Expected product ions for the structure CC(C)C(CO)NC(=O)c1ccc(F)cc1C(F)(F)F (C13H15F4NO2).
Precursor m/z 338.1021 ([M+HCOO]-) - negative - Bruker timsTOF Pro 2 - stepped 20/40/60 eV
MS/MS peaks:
large (>30%): 163.019	292.097 [C13H14F4NO2-]
medium (5-30%): 128.072 [C6H10NO2-]
small (<5%): 123.004 [C7HF2-]	143.013
